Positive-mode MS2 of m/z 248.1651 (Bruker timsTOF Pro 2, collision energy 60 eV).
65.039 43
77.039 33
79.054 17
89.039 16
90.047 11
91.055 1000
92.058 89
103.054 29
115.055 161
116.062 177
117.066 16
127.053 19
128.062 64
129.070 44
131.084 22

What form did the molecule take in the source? [M+H]+
So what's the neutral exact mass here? 247.1572
Possible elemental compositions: C8H21N7S (-0.4 ppm), C12H22FNO3 (-2.2 ppm), C15H21NO2 (+2.4 ppm), C10H22ClN5 (+5.9 ppm), C8H18FN7O (+8.6 ppm)
Molecular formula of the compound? C15H21NO2
Precursor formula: C15H22NO2+
Identify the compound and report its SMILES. c1ccccc1C(C(=O)NC(CC)CO)C1CC1
